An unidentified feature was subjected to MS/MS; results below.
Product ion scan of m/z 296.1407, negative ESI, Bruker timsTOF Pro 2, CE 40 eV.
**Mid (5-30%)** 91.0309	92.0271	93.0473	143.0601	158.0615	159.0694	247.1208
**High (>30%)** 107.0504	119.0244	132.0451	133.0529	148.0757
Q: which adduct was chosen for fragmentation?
[M-H]-
Q: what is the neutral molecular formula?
C17H19N3O2
Give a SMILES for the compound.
c1ccncc1NC(=O)N1CCCC1c1cccc(OC)c1
